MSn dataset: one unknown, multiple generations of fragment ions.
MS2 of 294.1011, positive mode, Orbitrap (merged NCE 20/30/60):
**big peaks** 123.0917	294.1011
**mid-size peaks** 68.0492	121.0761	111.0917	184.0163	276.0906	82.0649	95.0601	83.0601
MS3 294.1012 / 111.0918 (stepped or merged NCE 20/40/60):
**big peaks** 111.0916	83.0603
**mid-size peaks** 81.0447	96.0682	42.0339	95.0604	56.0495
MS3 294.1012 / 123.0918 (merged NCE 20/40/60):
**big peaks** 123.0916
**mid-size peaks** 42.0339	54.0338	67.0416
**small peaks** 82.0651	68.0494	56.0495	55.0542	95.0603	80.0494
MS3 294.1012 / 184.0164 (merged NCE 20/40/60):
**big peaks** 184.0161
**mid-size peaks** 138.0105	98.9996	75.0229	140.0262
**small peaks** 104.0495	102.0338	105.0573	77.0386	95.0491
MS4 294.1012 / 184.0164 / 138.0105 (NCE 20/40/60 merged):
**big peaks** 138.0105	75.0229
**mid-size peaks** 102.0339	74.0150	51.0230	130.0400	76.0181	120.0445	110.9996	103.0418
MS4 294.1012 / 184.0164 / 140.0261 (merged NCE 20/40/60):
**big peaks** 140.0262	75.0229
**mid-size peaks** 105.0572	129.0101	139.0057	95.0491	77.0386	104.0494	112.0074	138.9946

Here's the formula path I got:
C14H17ClN3O2+, minus C8H6ClNO2 gives C6H11N2+
C14H17ClN3O2+, minus C7H6ClNO2 gives C7H11N2+
C14H17ClN3O2+, minus C6H10N2 gives C8H7ClNO2+, minus CH2O2 gives C7H5ClN+
C14H17ClN3O2+, minus C6H10N2 gives C8H7ClNO2+, minus CO2 gives C7H7ClN+
Which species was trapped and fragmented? [M+H]+
Elemental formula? C14H16ClN3O2
Name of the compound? 2-chloro-5-{[(3-ethyl-1-methyl-1H-pyrazol-4-yl)methyl]amino}benzoic acid
Best-matching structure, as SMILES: CCc1nn(C)cc1CNc1ccc(Cl)c(C(=O)O)c1
